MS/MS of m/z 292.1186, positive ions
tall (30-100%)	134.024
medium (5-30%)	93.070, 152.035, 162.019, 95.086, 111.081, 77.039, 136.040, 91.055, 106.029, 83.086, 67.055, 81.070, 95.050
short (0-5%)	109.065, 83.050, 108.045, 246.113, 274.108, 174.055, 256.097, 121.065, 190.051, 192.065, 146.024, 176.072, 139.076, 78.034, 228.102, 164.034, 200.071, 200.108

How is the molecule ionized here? [M+H]+. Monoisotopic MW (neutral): 291.1107. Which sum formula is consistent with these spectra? C15H17NO5. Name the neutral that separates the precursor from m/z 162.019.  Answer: C7H14O2. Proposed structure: O=C(Nc1ccc(O)c(C(=O)O)c1)C1(C)CC2CCC1O2. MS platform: Bruker timsTOF Pro 2. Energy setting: 40 eV. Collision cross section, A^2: 169.8.
